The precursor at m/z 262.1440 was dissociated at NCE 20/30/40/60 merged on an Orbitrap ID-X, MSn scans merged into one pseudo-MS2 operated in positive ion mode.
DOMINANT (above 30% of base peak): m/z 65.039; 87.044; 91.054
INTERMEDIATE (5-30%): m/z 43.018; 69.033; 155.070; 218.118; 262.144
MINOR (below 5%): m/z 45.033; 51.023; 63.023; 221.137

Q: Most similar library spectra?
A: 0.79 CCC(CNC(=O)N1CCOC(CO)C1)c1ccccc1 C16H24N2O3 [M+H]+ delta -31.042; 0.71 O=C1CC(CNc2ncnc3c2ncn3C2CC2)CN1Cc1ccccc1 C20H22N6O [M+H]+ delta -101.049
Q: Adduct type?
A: [M+H]+
Q: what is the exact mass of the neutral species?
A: 261.1365
Q: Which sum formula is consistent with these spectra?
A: C15H19NO3
Q: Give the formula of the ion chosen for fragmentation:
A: C15H20NO3+
Q: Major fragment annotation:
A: 218.118 C13H16NO2+, 155.070 C8H11O3+, 91.054 C7H7+, 87.044 C4H7O2+, 69.033 C4H5O+, 65.039 C5H5+, 45.033 C2H5O+, 43.018 C2H3O+
Q: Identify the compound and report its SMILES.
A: CC1(C2(C(=O)NCc3ccccc3)CC2)OCCO1
